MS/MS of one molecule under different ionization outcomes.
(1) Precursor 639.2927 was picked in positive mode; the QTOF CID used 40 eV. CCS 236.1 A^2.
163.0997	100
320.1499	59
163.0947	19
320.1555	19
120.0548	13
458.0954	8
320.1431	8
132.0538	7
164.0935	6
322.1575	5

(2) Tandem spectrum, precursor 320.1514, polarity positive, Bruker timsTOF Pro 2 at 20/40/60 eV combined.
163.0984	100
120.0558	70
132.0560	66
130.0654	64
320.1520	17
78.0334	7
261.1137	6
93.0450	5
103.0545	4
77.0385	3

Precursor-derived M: 319.1427 from 639.2927 as [2M+H]+, 319.1441 from 320.1514 as [M+H]+.
Formula: C18H17N5O
Fragments: from the [2M+H]+ precursor, 320.1499 C18H18N5O+; 163.0997 C8H11N4+; 132.0538 C7H6N3+; 120.0548 C6H6N3+
Smiles: c1cccn2c(CN(C)C(=O)Cc3c[nH]c4ccccc34)nnc12
